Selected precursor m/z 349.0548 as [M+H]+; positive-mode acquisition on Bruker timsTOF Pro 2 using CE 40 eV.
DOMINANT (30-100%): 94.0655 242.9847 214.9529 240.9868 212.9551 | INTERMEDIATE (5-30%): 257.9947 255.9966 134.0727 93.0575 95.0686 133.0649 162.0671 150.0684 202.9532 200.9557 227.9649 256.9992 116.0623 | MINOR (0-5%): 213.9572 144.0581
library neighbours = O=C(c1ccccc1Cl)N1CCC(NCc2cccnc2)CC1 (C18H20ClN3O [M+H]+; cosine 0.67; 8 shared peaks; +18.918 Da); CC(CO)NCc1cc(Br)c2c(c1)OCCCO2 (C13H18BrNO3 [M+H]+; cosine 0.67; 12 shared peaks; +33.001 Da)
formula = C16H17BrN2O2
rdbe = 9
smiles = c12cc(CNCc3cccnc3)cc(Br)c1OCCCO2
